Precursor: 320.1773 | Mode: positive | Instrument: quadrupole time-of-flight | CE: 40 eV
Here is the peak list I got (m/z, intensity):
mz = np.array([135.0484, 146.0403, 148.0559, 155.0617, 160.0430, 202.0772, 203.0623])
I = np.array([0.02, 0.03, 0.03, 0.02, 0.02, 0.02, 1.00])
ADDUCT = [M+H]+
NEUTRAL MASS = 319.1696
PRECURSOR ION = C17H23FN3O2+
FRAGMENTS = 203.0623 C11H8FN2O+
FORMULA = C17H22FN3O2
RDBE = 8
GROUPS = amide, alcohol, benzene ring, pyrazole, aryl fluoride
SMILES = Cc1cn(-c2ccc(F)cc2)nc1C(=O)NC(CO)C(C)(C)C
NAME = 1-(4-fluorophenyl)-N-(1-hydroxy-3,3-dimethylbutan-2-yl)-4-methyl-1H-pyrazole-3-carboxamide
